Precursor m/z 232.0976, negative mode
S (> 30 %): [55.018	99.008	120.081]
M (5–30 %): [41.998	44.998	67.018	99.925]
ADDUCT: [M-H]-
FORMULA: C13H15NO3
PRECURSOR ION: C13H14NO3-
DIAGNOSTIC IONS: 41.998 = cyanate
SMILES: Cc1ccc(N2CC(C(=O)O)CC2=O)cc1C
INSTRUMENT: Orbitrap ID-X
COLLISION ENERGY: NCE 60%
